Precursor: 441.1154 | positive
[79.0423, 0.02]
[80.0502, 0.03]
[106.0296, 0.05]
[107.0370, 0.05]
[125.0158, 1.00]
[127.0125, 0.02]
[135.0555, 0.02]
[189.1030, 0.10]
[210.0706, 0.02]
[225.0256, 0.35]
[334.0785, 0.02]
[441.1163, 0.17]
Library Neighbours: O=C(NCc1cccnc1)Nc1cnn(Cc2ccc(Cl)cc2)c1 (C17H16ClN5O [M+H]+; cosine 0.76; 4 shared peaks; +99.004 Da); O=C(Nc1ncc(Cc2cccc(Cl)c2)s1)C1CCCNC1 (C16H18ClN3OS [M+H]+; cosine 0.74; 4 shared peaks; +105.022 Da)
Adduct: [M+H]+
Neutral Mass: 440.1074
Formula: C22H21ClN4O2S
Fragments: 225.0256 C10H10ClN2S+, 189.1030 C11H13N2O+, 125.0158 C7H6Cl+, 106.0296 C6H4NO+, 80.0502 C5H6N+
Smiles: O=C(N=c1sccn1Cc1ccccc1Cl)C1CCN(C(=O)c2ccncc2)CC1
Instrument: Bruker timsTOF Pro 2
Collision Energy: 40 eV
Ccs: 193.7
